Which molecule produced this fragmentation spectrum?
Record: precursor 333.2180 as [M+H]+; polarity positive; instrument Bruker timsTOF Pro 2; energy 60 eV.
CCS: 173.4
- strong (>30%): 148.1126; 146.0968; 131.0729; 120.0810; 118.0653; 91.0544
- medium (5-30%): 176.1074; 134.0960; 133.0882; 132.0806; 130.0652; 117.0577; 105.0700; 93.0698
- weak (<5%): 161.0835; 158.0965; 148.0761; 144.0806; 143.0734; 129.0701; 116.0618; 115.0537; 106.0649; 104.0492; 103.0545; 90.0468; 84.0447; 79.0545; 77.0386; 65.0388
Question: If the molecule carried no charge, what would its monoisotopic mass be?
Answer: 332.2100
Question: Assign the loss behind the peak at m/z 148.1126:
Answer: C9H15NO3
Question: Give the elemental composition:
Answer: C19H28N2O3
Question: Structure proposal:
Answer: CC1OCCCC1C(=O)N(C)Cc1ccccc1N1CCOCC1
